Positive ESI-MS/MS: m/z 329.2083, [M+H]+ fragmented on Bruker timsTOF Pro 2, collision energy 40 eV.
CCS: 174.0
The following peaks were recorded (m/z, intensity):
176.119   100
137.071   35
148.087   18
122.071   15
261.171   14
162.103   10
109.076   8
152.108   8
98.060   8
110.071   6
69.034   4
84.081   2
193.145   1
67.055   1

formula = C17H24N6O
smiles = Cc1ccc(NC2CCN(C(=O)CCCn3cccn3)CC2)nn1
name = 1-{4-[(6-methylpyridazin-3-yl)amino]piperidin-1-yl}-4-(1H-pyrazol-1-yl)butan-1-one
